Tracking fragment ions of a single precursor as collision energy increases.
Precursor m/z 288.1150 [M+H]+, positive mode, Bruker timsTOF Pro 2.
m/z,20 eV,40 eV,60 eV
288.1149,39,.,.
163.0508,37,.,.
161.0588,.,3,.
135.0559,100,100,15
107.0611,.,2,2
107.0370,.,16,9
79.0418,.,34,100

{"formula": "C15H14FN3O2", "smiles": "O=C(CNC(=O)c1ccncc1)NCc1cccc(F)c1"}
